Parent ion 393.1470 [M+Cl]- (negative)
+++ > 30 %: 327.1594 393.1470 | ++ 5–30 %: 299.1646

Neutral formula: C21H26O5. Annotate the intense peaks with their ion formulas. 327.1594 C20H23O4-, 299.1646 C19H23O3-. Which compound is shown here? prednisone. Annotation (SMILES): CC12C=CC(=O)C=C1CCC1C2C(=O)CC2(C)C1CCC2(O)C(=O)CO. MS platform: Orbitrap ID-X. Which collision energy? 20% (normalized).
